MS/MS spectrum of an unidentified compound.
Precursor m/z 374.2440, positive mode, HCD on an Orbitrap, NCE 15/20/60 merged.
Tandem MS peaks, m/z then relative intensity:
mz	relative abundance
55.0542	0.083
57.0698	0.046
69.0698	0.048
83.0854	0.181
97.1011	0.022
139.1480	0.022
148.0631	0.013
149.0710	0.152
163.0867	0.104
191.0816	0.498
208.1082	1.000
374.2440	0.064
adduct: [M+H]+
neutral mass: 373.2365
precursor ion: C21H32N3O3+
fragments: 208.1082 C10H14N3O2+; 191.0816 C10H11N2O2+; 163.0867 C9H11N2O+; 149.0710 C8H9N2O+; 83.0854 C6H11+
diagnostic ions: 57.0698 = butyl cation
formula: C21H31N3O3
rdbe: 8
groups: methoxy; primary amine; benzene ring; imidazole
smiles: COc1ccc2c(c1)n(CCN)c(=O)n2C(=O)C1CC(C)CCC1C(C)C
